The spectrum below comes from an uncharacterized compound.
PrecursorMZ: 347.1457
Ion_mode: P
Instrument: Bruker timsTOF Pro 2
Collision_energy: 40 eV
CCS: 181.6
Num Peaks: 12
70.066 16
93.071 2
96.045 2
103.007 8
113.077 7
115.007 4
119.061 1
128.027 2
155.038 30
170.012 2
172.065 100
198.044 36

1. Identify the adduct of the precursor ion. [M+H]+
2. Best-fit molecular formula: C15H21ClF2N4O
3. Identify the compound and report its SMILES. O=C(NC1CCC(C(F)F)CC1)N1CCC(n2cc(Cl)cn2)C1
